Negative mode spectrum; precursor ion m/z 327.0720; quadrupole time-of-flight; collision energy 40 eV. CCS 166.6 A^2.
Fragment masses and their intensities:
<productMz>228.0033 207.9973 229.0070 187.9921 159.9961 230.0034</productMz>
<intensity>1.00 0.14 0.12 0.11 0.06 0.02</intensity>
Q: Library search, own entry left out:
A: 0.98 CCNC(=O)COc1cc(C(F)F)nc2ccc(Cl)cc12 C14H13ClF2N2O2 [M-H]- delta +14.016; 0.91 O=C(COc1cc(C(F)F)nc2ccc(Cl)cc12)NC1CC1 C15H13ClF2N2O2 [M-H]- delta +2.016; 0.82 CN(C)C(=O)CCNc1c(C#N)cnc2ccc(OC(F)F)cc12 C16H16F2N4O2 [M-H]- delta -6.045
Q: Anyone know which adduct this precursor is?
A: [M-H]-
Q: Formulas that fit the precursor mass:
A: C16H19ClFO2P (-0.7 ppm), C15H15ClF2N2O2 (+0.8 ppm), C18H17ClN2S (-2.5 ppm), C9H16F4O8 (+3.5 ppm), C8H17F5N4S2 (-6.7 ppm); 84 CHNOPSFCl formulas within 10 ppm
Q: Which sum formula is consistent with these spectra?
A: C15H15ClF2N2O2
Q: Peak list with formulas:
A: 228.0033 C10H5ClF2NO-, 207.9973 C10H4ClFNO-, 159.9961 C9H3ClN-
Q: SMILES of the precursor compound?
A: CC(C)NC(=O)COc1cc(C(F)F)nc2ccc(Cl)cc12
